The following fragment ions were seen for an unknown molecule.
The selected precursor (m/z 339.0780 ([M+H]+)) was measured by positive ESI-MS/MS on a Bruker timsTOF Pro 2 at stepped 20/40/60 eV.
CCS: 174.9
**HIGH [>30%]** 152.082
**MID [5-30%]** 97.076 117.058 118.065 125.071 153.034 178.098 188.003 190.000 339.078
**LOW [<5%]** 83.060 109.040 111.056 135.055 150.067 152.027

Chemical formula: C15H16Cl2N4O
Which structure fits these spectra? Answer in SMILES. n1ccn(C)c(=O)c1N1CCN(c2c(Cl)cccc2Cl)CC1
Putative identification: 3-[4-(2,6-dichlorophenyl)piperazin-1-yl]-1-methyl-1,2-dihydropyrazin-2-one
